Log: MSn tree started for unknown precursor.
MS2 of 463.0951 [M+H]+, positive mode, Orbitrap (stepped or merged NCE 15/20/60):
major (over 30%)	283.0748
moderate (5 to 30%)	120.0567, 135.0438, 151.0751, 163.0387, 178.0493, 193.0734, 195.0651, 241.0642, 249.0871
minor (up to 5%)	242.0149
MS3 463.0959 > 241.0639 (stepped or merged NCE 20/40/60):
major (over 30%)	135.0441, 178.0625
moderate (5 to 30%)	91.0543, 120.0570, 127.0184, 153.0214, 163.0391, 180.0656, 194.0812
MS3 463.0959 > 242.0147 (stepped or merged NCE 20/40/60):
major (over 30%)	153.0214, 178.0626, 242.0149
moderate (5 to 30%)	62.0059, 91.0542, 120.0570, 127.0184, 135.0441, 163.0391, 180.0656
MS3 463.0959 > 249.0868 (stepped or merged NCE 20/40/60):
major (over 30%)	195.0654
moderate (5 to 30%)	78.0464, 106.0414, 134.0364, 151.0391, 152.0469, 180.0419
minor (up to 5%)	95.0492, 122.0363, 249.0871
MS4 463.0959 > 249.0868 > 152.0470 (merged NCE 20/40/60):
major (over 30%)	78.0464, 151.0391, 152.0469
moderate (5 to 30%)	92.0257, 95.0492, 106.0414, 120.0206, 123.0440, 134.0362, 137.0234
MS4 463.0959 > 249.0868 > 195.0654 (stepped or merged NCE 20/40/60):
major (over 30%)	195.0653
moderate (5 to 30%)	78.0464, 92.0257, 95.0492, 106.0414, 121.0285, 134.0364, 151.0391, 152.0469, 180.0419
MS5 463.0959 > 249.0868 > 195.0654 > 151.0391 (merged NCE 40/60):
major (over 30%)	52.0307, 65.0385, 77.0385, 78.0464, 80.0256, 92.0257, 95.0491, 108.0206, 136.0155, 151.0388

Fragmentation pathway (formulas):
C19H20ClN6O4S+ -(C9H7ClN4O)-> C10H13N2O3S+
C19H20ClN6O4S+ -(C7H7ClN4S)-> C12H13N2O4+ -(C4H5N2O)-> C8H8O3+
C19H20ClN6O4S+ -(C7H7ClN4S)-> C12H13N2O4+ -(C2H2N2)-> C10H11O4+ -(C2H4O)-> C8H7O3+
What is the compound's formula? C19H19ClN6O4S
Annotated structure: COc1ccc(C=NNC(=O)CSc2nnnn2-c2ccc(Cl)cc2)c(OC)c1OC
